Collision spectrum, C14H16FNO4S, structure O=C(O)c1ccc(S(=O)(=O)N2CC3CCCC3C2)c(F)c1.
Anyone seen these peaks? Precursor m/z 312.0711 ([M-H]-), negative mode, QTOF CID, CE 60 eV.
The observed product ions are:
short (≤ 5 %): m/z 64.970 [HO2S-]	94.996	138.986 [C6H3O2S-]
medium (5–30 %): m/z 63.962 [O2S-]	74.016 [C6H2-]	75.023 [C6H3-]	157.984 [C6H3FO2S-]
tall (> 30 %): m/z 94.022 [C6H3F-]
CCS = 174.2
